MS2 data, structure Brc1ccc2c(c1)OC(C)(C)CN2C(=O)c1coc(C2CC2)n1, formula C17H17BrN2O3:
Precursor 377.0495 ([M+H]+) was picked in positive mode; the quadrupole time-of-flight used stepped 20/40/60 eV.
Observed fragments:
80.050 [0.07] "C5H6N+"
108.045 [0.07] "C6H6NO+"
136.040 [1.00] "C7H6NO2+"
154.051 [0.06]
197.956 [0.03] "C7H5BrNO+"
298.132 [0.15] "C17H18N2O3+"
359.039 [0.04] "C17H16BrN2O2+"
377.049 [0.93] "C17H18BrN2O3+"
Collision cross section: 182.4
